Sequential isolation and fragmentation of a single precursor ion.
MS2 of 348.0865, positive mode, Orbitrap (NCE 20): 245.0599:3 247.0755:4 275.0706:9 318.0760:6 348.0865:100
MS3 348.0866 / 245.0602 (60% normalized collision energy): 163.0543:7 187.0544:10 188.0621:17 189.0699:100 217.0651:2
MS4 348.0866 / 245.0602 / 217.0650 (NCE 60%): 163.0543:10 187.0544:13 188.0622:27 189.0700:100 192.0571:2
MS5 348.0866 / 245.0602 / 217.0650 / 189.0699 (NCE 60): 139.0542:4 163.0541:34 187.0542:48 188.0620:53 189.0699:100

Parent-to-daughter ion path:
C20H14NO5+, minus C3H5NO3 gives C17H9O2+, minus CO gives C16H9O+, minus CO gives C15H9+
Which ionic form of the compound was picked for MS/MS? [M+H]+
Candidate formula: C20H13NO5
Predicted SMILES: O=C1NCc2c1cc1ccc3c(c1c2-c1ccc2c(c1)OCO2)OCO3
Record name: Helioxanthin derivative 5-4-2
